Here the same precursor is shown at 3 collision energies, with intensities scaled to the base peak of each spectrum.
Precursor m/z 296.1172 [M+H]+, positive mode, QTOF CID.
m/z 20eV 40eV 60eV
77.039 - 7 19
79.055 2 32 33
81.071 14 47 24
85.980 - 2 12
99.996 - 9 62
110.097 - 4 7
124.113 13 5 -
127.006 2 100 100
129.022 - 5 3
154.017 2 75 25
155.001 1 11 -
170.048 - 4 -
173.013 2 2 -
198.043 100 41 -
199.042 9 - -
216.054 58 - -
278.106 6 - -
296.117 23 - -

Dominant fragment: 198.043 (C8H9ClN3O+) at low energy, 127.006 (C5H4ClN2+) at high energy.
Fragments	216.054 C8H11ClN3O2+; 198.043 C8H9ClN3O+; 155.001 C6H4ClN2O+; 154.017 C6H5ClN3+; 127.006 C5H4ClN2+; 124.113 C8H14N+; 81.071 C6H9+; 79.055 C6H7+
Formula	C14H18ClN3O2
Smiles	Cc1ncc(Cl)c(C(=O)N2CCOC3(CCCC3)C2)n1
Name	9-(5-chloro-2-methylpyrimidine-4-carbonyl)-6-oxa-9-azaspiro[4.5]decane
